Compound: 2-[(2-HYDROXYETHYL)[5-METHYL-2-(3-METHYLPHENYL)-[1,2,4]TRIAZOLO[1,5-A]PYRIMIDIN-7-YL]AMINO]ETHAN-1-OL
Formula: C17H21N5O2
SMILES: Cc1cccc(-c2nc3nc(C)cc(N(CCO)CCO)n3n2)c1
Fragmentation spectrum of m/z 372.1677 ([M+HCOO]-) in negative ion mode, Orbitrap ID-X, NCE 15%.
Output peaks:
44.998	100
239.093	12
326.161	34	C17H20N5O2-
372.167	2
